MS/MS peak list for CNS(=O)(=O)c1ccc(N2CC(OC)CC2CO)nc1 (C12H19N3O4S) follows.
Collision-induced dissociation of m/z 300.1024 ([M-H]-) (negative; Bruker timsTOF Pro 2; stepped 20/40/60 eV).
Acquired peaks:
Dominant [> 30 %]: 187.019, 238.065, 250.066, 268.076, 300.102
Intermediate [5–30 %]: 119.060, 143.061, 186.035, 212.049
Minor [≤ 5 %]: 93.046, 159.056, 210.034
CCS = 175.4
